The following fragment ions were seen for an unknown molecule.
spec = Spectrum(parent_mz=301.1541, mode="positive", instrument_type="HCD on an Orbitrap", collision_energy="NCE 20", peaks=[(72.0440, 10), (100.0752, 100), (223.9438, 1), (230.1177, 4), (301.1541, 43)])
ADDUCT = [M+H]+
NEUTRAL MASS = 300.1474
PRECURSOR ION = C17H21N2O3+
FRAGMENTS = 100.0752 C5H10NO+; 72.0440 C3H6NO+
FORMULA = C17H20N2O3
RDBE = 9
GROUPS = carbamate; benzene ring; pyridine
SMILES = CCN(CC)C(=O)Oc1cc(=O)n2c3c(cccc13)CCC2
